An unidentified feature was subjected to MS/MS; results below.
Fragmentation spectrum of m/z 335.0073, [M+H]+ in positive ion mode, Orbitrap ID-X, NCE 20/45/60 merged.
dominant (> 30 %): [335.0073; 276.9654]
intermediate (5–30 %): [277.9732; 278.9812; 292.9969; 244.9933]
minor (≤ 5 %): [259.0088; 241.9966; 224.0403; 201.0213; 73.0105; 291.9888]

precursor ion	C15H12ClN2OS2+
formula	C15H11ClN2OS2
rdbe	11
smiles	CC(=O)CSc1ncnc2scc(-c3ccc(Cl)cc3)c12
